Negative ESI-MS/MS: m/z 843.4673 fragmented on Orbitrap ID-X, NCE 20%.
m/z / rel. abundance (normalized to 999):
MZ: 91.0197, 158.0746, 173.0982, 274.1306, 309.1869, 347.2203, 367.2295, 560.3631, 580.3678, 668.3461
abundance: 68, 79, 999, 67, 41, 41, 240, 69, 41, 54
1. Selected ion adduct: [M-H]-
2. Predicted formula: C43H65FN6O10
3. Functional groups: lactone; ketone; alcohol; methoxy; tertiary amine; aniline nitrogen; carbamate
4. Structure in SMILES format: CCC1OC(=O)C(C)(F)C(=O)C(C)C(OC2OC(C)CC(N(C)C)C2O)C(C)(OC)CC(C)C(=O)C(C)C2N(CCCCn3cc(-c4cccc(N)c4)nn3)C(=O)OC12C
5. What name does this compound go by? Solithromycin
